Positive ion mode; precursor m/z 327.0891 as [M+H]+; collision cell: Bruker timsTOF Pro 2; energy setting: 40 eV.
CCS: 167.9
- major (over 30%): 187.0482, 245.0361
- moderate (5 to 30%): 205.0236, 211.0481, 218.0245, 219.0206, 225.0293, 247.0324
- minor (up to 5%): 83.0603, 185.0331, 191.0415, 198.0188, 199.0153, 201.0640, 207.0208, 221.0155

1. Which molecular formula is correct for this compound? C14H13F3N4S
2. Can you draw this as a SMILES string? Cc1cc(C(F)(F)F)c(C#N)c(SCCn2ccnc2C)n1
